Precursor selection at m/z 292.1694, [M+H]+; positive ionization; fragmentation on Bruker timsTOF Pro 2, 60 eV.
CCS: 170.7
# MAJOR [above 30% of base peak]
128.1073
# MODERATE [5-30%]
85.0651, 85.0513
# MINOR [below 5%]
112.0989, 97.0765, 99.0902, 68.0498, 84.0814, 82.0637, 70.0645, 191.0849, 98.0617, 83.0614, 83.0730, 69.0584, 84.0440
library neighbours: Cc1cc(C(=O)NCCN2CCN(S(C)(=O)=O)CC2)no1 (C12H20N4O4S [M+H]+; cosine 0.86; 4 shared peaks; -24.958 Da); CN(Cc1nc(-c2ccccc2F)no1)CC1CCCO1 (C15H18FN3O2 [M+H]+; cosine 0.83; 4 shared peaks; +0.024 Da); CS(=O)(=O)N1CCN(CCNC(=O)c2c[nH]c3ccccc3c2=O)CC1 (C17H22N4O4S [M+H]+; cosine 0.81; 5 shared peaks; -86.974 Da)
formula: C12H25N3O3S
smiles: CCCCC(=O)NCCN1CCN(S(C)(=O)=O)CC1
